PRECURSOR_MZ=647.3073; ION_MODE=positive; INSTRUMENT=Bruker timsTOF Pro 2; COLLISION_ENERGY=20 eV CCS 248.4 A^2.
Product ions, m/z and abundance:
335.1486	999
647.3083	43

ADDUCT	[2M+Na]+
FORMULA	C17H20N4O2
FRAGMENTS	335.1486 C17H20N4NaO2+
